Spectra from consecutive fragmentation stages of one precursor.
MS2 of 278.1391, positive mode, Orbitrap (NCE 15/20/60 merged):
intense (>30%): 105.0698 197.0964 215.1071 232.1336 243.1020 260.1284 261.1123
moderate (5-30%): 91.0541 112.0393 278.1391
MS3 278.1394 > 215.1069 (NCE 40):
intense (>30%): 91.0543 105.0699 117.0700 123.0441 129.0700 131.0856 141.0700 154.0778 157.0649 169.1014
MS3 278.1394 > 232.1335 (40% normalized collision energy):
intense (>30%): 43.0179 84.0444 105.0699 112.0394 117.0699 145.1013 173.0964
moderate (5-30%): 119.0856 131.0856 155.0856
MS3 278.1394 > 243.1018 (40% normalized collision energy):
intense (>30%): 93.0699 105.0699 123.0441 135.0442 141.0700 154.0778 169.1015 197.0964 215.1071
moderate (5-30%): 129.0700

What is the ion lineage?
C15H20NO4+ -(CH5NO2)-> C14H15O2+
C15H20NO4+ -(CH2O2)-> C14H18NO2+
C15H20NO4+ -(H5NO)-> C15H15O3+
1. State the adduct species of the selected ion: [M+H]+
2. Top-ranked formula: C15H19NO4
3. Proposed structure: C12(C)CCC3CC1C3(CC(=O)C=C(C)C(N)=O)C(=O)O2
4. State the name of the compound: Pinthunamide
